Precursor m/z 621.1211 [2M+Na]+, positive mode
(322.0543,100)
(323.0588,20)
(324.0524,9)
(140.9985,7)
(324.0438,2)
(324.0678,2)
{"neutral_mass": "299.0650", "formula": "C13H17NO3S2", "precursor_ion": "C26H34N2NaO6S4+", "fragments": "322.0543 C13H17NNaO3S2+, 140.9985 C4H6NaO2S+", "name": "N-cyclopropyl-N-(1,1-dioxo-1lambda6-thiolan-3-yl)-2-(thiophen-2-yl)acetamide", "smiles": "O=C(Cc1cccs1)N(C1CC1)C1CCS(=O)(=O)C1", "instrument": "Bruker timsTOF Pro 2", "collision_energy": "60 eV", "ccs": "232.2"}
